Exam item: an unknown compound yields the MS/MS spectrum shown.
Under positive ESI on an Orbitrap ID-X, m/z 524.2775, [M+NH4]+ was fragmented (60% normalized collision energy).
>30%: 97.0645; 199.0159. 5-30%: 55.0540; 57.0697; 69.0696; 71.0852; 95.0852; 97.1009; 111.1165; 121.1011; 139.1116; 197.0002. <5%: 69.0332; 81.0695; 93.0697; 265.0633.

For [M+NH4]+ the neutral molecule weighs 524.2775 - 18.0338 = 506.2437.
formula_candidates=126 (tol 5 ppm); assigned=C28H39ClO6; error=+0.3 ppm; rdbe=9
Proposed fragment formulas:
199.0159 C9H8ClO3+, loss of C19H35NO3
139.1116 C9H15O+, loss of C19H28ClNO5
97.0645 C6H9O+, loss of C22H34ClNO5
69.0696 C5H9+, loss of C23H34ClNO6; prenyl cation
57.0697 C4H9+, loss of C24H34ClNO6; butyl cation
The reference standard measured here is Cylindrol A4, C28H39ClO6, CC(=CCc1c(O)c(Cl)c(C)c(C=O)c1O)C(CC1(C)C(C)CCC(=O)C1C)OC(=O)CC(C)C.
Any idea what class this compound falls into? Organooxygen compounds / Carbonyl compounds
